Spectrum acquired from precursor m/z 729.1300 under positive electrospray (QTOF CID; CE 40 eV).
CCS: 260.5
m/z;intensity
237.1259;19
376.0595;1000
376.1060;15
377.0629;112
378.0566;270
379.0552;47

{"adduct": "[2M+Na]+", "neutral_mass": "353.0698", "formula": "C16H17Cl2N3O2"}
